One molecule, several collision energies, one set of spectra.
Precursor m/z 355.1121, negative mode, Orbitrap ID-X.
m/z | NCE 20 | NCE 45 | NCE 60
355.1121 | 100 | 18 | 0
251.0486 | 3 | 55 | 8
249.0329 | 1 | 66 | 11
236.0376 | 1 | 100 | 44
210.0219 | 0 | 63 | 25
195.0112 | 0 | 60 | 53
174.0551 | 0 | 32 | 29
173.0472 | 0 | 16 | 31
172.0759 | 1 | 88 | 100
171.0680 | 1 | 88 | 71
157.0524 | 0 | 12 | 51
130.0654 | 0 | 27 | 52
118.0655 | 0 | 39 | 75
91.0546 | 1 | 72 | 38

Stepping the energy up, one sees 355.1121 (C19H19N2O3S-) lose its lead to 172.0759 (C11H10NO-).
Question: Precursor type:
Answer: [M-H]-
Question: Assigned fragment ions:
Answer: 251.0486 C11H11N2O3S-; 249.0329 C11H9N2O3S-; 236.0376 C11H10NO3S-; 172.0759 C11H10NO-; 171.0680 C11H9NO-; 157.0524 C10H7NO-; 130.0654 C9H8N-; 118.0655 C8H8N-
Question: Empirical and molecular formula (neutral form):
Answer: C19H20N2O3S
Question: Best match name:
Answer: 4-(3,5-DIMETHYL-1,2-OXAZOL-4-YL)-N-(2-PHENYLETHYL)BENZENE-1-SULFONAMIDE
Question: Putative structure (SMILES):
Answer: Cc1noc(C)c1-c1ccc(S(=O)(=O)NCCc2ccccc2)cc1
